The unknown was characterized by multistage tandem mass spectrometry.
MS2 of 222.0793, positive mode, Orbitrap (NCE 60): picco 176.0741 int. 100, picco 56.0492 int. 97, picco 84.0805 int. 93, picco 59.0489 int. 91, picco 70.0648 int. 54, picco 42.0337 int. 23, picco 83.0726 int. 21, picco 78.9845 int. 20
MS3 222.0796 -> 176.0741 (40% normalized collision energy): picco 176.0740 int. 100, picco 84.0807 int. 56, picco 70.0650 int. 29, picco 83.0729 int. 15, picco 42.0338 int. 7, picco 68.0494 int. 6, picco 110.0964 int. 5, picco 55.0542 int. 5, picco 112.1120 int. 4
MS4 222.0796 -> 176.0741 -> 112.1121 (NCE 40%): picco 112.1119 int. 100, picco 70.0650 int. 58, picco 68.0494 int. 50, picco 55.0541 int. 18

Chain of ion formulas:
C8H16NO4S+ -(CH2O2)-> C7H14NO2S+ -(O2S)-> C7H14N+
ADDUCT	[M+H]+
FORMULA	C8H15NO4S
SMILES	CC(C)(C(=O)O)N1CCS(=O)(=O)CC1
